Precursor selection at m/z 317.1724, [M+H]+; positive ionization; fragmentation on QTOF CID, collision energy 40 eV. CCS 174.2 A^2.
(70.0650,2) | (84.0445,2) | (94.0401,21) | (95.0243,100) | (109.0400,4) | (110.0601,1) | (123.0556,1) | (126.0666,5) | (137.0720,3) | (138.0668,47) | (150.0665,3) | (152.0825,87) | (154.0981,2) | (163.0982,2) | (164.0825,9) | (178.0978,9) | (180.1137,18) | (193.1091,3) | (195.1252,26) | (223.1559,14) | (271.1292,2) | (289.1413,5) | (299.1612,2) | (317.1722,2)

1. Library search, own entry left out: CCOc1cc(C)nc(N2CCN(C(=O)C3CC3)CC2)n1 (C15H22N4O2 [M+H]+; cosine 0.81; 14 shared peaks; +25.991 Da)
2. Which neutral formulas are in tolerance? C17H23F3O2 (+0.3 ppm), C15H20N6O2 (+1.1 ppm), C14H25ClN4O2 (-4.7 ppm), C17H29ClOS (+7.5 ppm), C10H26FN4O4P (-7.7 ppm); 31 CHNOPSFCl formulas within 10 ppm
3. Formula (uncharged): C15H20N6O2
4. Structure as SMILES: CCOc1cc(C)nc(N2CCN(C(=O)c3cc[nH]n3)CC2)n1
